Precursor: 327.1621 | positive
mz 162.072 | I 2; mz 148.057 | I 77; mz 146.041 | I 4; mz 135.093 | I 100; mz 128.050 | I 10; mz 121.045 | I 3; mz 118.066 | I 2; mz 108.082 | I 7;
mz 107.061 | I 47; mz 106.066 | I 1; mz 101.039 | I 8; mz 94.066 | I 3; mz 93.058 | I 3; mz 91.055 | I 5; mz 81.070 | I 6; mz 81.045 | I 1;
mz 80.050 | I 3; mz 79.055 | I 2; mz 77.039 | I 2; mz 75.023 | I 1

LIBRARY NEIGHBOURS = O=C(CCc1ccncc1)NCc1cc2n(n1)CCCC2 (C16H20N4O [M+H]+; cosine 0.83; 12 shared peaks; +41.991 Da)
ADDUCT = [M+H]+
NEUTRAL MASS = 326.1543
CANDIDATE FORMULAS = C18H19FN4O (+1.6 ppm), C8H17F3N10O (+2.9 ppm), C19H28Cl2 (-6.1 ppm); 41 CHNOPSFCl formulas within 10 ppm
FORMULA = C18H19FN4O
SMILES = O=C(Cc1c[nH]c2cc(F)ccc12)NCc1[nH]nc2c1CCCC2
INSTRUMENT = Bruker timsTOF Pro 2
COLLISION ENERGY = 60 eV
CCS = 180.1
